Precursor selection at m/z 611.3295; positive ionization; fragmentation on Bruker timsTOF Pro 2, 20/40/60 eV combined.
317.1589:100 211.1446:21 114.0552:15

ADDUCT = [2M+Na]+
FORMULA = C14H22N4O3
FRAGMENTS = 317.1589 C14H22N4NaO3+, 211.1446 C11H19N2O2+, 114.0552 C5H8NO2+
SMILES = Cc1nc(C2CCCCCN2C(=O)N2CCOCC2)no1
